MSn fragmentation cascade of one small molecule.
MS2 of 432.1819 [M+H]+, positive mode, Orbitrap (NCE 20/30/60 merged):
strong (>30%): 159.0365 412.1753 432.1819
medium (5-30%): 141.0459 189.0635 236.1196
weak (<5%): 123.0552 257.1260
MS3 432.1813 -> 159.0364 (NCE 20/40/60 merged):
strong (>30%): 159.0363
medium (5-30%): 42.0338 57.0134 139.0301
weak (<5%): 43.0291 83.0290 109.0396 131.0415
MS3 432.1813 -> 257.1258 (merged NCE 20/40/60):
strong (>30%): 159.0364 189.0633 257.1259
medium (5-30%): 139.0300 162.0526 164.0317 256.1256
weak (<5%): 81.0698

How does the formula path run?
C19H23F5N5O+ -(C13H18F3N3)-> C6H5F2N2O+
C19H23F5N5O+ -(C6H7F2N3O)-> C13H16F3N2+
Formula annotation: C19H22F5N5O
Resolved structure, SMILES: CN(CC1CCN(C(=O)c2cn(C)nc2C(F)F)CC1)c1cc(C(F)(F)F)ccn1
